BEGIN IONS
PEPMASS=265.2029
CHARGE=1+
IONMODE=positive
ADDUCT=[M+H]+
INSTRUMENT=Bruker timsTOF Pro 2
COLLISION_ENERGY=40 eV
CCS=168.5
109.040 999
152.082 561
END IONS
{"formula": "C14H24N4O", "precursor_ion": "C14H25N4O+", "fragments": "152.082 C7H10N3O+; 109.040 C5H5N2O+", "name": "N-[2-(cycloheptylamino)ethyl]-1-methyl-1H-pyrazole-4-carboxamide", "smiles": "Cn1cc(C(=O)NCCNC2CCCCCC2)cn1"}
